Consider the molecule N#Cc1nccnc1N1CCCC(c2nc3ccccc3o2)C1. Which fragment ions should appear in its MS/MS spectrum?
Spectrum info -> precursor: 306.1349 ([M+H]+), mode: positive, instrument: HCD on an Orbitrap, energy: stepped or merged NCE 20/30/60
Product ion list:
306.1348 (100, C17H16N5O+), 186.0913 (82, C12H12NO+), 187.0978 (51, C10H11N4+), 160.0756 (24, C10H10NO+), 147.0664 (12, C7H7N4+), 171.0679 (8, C11H9NO+), 132.0440 (7, C8H6NO+), 170.0600 (7, C11H8NO+), 120.0442 (6, C7H6NO+), 158.0963 (5, C11H12N+), 172.0758 (5, C11H10NO+), 146.0599 (4, C9H8NO+)
